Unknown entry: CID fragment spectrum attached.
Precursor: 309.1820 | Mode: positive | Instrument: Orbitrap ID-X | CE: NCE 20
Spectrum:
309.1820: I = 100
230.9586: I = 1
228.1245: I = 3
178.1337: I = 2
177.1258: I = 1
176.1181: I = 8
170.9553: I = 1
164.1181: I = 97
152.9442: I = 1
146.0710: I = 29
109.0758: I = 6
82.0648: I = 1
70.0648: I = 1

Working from [M+H]+: M = 309.1820 - 1.0073 = 308.1747 Da.
12 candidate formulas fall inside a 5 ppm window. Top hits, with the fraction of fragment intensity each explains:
C17H20N6 -0.7 ppm, 98%
C9H24N8O2S +1.4 ppm, 5%
C16H24N2O4 +3.6 ppm, 5%
C14H21FN6O -4.4 ppm, 96%
Fragment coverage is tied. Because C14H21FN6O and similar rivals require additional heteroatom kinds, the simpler C17H20N6 is chosen (-0.7 ppm; RDBE 11).
Observed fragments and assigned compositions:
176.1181 C10H14N3+, loss of C7H7N3
164.1181 C9H14N3+, loss of C8H7N3
146.0710 C8H8N3+, loss of C9H13N3
109.0758 C6H9N2+, loss of C11H12N4
Putative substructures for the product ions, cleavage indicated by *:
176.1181 *CN1CCC(c2cncn2C)CC1
164.1181 *N1CCC(c2cncn2C)CC1
146.0710 *Cc1ccnc2nccnc12
Taken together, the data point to Cn1cncc1C1CCN(Cc2ccnc3nccnc23)CC1 (C17H20N6).
